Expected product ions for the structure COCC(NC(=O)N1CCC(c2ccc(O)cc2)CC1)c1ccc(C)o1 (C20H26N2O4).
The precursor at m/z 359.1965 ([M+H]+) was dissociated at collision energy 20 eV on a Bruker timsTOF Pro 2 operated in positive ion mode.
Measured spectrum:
INTENSE (>30%): 139.0756 [C8H11O2+]	204.1022 [C12H14NO2+]	277.1550 [C15H21N2O3+]
MODERATE (5-30%): 109.0652 [C7H9O+]	221.1286 [C12H17N2O2+]
FAINT (<5%): 97.0651 [C6H9O+]	107.0494 [C7H7O+]	176.0712 [C10H10NO2+]
